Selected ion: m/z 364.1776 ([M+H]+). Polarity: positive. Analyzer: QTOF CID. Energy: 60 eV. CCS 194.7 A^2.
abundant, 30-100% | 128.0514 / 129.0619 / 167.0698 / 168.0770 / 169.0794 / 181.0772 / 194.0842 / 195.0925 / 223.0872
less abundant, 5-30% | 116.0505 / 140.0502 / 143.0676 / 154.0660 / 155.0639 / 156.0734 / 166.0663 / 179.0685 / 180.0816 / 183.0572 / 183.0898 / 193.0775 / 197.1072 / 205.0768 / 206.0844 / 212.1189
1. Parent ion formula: C20H22N5O2+
2. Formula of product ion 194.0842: C13H10N2+
3. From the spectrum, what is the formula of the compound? C20H21N5O2
4. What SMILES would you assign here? Cc1noc(C2CCN(c3cc(C(=O)NC4CC4)c4ccccc4n3)C2)n1
